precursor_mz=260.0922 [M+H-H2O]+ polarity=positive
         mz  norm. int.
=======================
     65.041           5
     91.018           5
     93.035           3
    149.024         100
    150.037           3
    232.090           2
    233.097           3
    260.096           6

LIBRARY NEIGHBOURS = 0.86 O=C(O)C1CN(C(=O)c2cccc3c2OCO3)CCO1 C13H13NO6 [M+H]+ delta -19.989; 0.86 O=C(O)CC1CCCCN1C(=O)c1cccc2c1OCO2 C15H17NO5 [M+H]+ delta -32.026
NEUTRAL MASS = 277.0950
FORMULA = C14H15NO5
FRAGMENTS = 149.024 C8H5O3+; 91.018 C6H3O+
SMILES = O=C(O)C1CCCN(C(=O)c2cccc3c2OCO3)C1
NAME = 1-(1,3-dioxaindane-4-carbonyl)piperidine-3-carboxylic acid
INSTRUMENT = Bruker timsTOF Pro 2
COLLISION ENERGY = 20/40/60 eV combined
CCS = 151.2
